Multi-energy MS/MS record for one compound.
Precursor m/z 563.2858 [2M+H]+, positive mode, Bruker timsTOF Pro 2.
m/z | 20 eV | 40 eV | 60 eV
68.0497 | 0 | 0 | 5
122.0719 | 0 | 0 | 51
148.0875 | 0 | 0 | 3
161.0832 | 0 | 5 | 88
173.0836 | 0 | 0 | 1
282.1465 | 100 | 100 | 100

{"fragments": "282.1465 C14H16N7+, 161.0832 C8H9N4+, 122.0719 C6H8N3+", "formula": "C14H15N7", "smiles": "Cc1cc(C#N)nc(N2CCn3c(nnc3C3CC3)C2)n1"}
